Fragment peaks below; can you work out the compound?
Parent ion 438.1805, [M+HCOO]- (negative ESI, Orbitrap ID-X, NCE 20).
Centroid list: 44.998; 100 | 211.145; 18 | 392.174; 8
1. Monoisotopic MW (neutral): 393.1819
2. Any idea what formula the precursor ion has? C21H29ClN3O5-
3. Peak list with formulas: 392.174 C20H27ClN3O3-, 211.145 C11H19N2O2-
4. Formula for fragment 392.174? C20H27ClN3O3-
5. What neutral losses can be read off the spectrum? CH2O2 (formic acid from the adduct) to 392.174
6. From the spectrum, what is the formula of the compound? C20H28ClN3O3
7. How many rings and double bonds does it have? 8
8. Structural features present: amide; urea; benzene ring; aryl chloride
9. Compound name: 7-acetyl-N-[2-(4-chlorophenyl)ethyl]-3-oxa-7,10-diazaspiro[5.6]dodecane-10-carboxamide
10. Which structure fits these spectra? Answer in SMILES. CC(=O)N1CCN(C(=O)NCCc2ccc(Cl)cc2)CCC12CCOCC2
